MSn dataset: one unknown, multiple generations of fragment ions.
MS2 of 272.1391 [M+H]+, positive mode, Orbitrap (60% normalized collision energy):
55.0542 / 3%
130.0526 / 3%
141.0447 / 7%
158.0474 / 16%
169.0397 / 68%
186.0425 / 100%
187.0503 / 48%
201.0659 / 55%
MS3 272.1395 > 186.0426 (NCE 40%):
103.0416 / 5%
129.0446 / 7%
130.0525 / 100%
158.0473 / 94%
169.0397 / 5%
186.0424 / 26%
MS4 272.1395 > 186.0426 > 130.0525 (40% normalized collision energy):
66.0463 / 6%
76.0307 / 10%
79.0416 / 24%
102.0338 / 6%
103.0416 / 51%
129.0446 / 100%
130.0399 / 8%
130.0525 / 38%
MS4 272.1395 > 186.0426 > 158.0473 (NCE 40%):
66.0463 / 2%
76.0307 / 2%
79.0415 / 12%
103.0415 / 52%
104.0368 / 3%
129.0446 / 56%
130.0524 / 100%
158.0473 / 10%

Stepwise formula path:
C15H18N3O2+ -(C5H12N)-> C10H6N2O2+ -(C2O2)-> C8H6N2+
C15H18N3O2+ -(C5H12N)-> C10H6N2O2+ -(CO)-> C9H6N2O+
FORMULA	C15H17N3O2
SMILES	C1CCCN1C(=O)Nc1ccc2nc(OC)ccc2c1
